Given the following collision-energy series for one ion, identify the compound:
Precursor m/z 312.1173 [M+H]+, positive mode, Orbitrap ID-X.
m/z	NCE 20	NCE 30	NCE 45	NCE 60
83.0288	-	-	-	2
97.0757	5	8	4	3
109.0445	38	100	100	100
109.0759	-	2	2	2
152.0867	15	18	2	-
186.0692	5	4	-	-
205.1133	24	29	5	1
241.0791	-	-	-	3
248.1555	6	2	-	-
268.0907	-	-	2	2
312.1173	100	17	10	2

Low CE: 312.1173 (C14H19FN3O2S+) most intense. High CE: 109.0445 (C7H6F+) most intense.
{"fragments": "109.0445 C7H6F+", "formula": "C14H18FN3O2S", "smiles": "c1c(F)cccc1CS(=O)(=O)NCCn1nc(C)cc1C"}
